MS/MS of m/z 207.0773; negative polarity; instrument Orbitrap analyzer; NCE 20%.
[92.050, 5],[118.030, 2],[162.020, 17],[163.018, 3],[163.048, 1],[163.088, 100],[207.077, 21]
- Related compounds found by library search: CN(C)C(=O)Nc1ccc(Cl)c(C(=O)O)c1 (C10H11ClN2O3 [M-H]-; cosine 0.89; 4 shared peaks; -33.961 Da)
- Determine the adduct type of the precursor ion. [M-H]-
- Predicted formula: C10H12N2O3
- What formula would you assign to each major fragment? 163.088 C9H11N2O-; 162.020 C8H4NO3-; 92.050 C6H6N-
- Losses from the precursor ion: CO2 (carbon dioxide) to 163.088; C2H7N (dimethylamine or ethylamine) to 162.020
- Calculate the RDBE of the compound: 6
- Which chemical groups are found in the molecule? carboxylic acid, urea, benzene ring
- Compound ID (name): 3-[(dimethylcarbamoyl)amino]benzoic acid
- Please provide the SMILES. CN(C)C(=O)Nc1cccc(C(=O)O)c1
